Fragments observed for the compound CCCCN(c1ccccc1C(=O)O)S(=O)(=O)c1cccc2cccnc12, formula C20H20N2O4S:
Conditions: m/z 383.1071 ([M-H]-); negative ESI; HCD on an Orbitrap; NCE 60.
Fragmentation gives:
| m/z | rel. int. | ion |
|---|---|---|
| 63.962 | 6 | O2S- |
| 64.970 | 7 | HO2S- |
| 116.050 | 100 | C8H6N- |
| 146.097 | 5 | C10H12N- |
| 148.112 | 52 | C10H14N- |
| 217.076 | 64 |  |
